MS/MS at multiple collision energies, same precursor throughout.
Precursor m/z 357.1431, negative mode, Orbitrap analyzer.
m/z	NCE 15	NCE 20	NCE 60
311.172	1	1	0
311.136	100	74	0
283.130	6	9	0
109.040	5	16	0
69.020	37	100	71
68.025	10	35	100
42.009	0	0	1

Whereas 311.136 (C14H15N8O-) is the most intense fragment under gentle conditions, 68.025 (C2H2N3-) prevails under harsh ones.
Ionization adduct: [M+HCOO]-
What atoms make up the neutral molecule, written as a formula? C14H16N8O
SMILES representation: O=C(CCCn1cnnn1)Nc1ccc(Cn2cncn2)cc1
